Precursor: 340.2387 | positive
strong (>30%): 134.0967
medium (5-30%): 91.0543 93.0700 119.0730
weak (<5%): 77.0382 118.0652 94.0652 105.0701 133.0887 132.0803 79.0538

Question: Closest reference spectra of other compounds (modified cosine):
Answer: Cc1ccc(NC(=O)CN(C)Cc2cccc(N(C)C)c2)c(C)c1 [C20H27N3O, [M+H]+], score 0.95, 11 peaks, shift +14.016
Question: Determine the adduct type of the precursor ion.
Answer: [M+H]+
Question: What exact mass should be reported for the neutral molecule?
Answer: 339.2311
Question: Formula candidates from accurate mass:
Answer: C21H29N3O (+1.1 ppm), C16H29F4N3 (+4.9 ppm), C14H34N3O4P (+8.0 ppm); 18 CHNOPSFCl formulas within 10 ppm
Question: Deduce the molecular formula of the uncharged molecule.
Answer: C21H29N3O
Question: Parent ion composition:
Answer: C21H30N3O+
Question: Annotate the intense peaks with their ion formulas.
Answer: 134.0967 C9H12N+; 93.0700 C7H9+; 91.0543 C7H7+
Question: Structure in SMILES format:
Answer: CCc1cccc(C)c1NC(=O)CN(C)Cc1cccc(N(C)C)c1
Question: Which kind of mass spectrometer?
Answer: Bruker timsTOF Pro 2
Question: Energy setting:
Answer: 40 eV
Question: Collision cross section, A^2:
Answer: 184.7
